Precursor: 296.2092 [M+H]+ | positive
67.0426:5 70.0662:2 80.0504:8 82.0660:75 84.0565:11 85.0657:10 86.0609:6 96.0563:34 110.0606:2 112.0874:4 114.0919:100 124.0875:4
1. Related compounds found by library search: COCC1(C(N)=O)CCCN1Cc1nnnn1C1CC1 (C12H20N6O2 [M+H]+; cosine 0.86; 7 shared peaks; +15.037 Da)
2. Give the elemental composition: C14H25N5O2
3. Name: 1-[(1-ethyl-4-methyl-1H-1,2,3-triazol-5-yl)methyl]-2-(methoxymethyl)-N-methylpyrrolidine-2-carboxamide
4. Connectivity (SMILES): CCn1nnc(C)c1CN1CCCC1(COC)C(=O)NC
5. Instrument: Bruker timsTOF Pro 2
6. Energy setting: 60 eV
7. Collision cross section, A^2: 168.6
